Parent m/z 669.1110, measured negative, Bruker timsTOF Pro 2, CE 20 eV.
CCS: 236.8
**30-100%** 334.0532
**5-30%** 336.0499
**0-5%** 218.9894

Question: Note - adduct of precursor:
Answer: [2M-H]-
Question: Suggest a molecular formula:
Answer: C13H18ClNO5S
Question: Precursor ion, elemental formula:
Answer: C26H35Cl2N2O10S2-
Question: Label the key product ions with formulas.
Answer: 334.0532 C13H17ClNO5S-
